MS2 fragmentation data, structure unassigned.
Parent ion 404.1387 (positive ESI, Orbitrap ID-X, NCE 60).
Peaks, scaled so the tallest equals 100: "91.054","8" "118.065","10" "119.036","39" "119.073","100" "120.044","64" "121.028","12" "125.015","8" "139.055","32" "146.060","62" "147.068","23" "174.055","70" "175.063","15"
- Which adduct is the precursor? [M+H]+
- Composition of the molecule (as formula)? C23H18FN3O3
- Report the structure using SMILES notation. CC(Oc1ccccc1F)C(=O)Nc1ccc(-c2nc(-c3ccccc3)no2)cc1
- Name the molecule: 2-(2-fluorophenoxy)-N-[4-(3-phenyl-1,2,4-oxadiazol-5-yl)phenyl]propanamide
